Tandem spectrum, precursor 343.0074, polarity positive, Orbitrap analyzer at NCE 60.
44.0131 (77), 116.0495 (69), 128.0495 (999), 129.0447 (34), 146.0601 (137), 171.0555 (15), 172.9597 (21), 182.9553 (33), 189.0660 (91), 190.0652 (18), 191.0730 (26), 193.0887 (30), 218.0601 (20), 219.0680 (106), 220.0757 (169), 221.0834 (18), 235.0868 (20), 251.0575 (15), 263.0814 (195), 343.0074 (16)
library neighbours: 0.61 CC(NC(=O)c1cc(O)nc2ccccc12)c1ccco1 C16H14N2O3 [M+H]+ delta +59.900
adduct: [M+H]+
neutral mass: 342.0004
formula: C16H11BrN2O2
fragments: 263.0814 C16H11N2O2+, 220.0757 C15H10NO+, 219.0680 C15H9NO+, 146.0601 C9H8NO+, 128.0495 C9H6N+
groups: amide, benzene ring, pyridine, aryl bromide
smiles: n1c(Oc2ccc(Br)cc2)cc(C(N)=O)c2ccccc12
